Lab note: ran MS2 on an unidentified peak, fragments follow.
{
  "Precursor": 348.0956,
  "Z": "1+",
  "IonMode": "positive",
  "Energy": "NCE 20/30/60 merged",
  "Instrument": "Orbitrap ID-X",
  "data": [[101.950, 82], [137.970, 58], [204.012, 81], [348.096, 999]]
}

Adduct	[M+Na]+
Formula	C17H15N3O4
Rdbe	12
Groups	carboxylic acid, amide, benzene ring, furan, pyrazole
Smiles	Cc1ccc(CC(=O)Nc2cccc(-n3ccc(C(=O)O)n3)c2)o1
